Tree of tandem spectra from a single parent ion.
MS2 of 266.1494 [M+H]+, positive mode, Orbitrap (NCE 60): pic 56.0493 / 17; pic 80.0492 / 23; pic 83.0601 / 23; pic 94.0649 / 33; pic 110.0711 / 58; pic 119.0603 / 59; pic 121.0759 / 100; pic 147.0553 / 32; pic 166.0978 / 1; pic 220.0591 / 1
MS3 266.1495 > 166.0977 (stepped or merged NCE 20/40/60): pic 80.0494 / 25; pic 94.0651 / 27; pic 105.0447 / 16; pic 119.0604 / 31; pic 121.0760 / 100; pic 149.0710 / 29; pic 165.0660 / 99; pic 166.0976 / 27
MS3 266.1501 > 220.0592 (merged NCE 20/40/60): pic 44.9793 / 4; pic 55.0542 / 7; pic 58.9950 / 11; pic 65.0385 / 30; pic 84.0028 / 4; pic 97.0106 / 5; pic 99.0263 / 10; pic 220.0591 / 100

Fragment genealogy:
C13H20N3O3+ -(C5H8O2)-> C8H12N3O+
1. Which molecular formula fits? C13H19N3O3
2. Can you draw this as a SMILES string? Cn1cc(C2C(C(=O)O)CC(=O)N2C(C)(C)C)cn1
